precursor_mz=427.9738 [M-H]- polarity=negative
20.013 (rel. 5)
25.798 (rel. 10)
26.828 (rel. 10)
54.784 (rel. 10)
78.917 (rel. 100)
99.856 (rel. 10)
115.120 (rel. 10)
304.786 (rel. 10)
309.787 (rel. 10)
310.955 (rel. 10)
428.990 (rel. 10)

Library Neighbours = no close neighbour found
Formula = C15H16BrN3O3S2
Fragments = 78.917 Br-
Diagnostic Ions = 78.917 = bromide
Rdbe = 9
Name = N-(4-bromophenyl)-4-(thiomorpholine-4-sulfonyl)-1H-pyrrole-2-carboxamide
Smiles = O=C(Nc1ccc(Br)cc1)c1cc(S(=O)(=O)N2CCSCC2)c[nH]1
Instrument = Bruker timsTOF Pro 2
Collision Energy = 60 eV
Ccs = 275.5
